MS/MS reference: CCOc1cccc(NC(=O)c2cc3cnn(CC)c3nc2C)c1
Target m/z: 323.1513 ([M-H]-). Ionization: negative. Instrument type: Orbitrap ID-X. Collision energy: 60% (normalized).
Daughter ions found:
picco 41.9981: 6 = CNO- / picco 90.0345: 2 = C6H4N- / picco 131.0485: 40 = C7H5N3- / picco 132.0563: 100 = C7H6N3- / picco 134.0243: 50 = C7H4NO2- / picco 160.0875: 12 = C9H10N3- /
picco 293.1040: 4 = C16H13N4O2-
